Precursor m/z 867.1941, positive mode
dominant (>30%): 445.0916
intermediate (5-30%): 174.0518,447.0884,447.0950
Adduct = [2M+Na]+
Formula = C18H20Cl2N6O2
Precursor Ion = C36H40Cl4N12NaO4+
Fragments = 445.0916 C18H20Cl2N6NaO2+
Groups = amide; benzene ring; aryl chloride
Smiles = CCC(CC)(NC(=O)c1cn(Cc2noc(C)n2)nn1)c1ccc(Cl)c(Cl)c1
Instrument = Bruker timsTOF Pro 2
Collision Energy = 40 eV
Ccs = 283.5
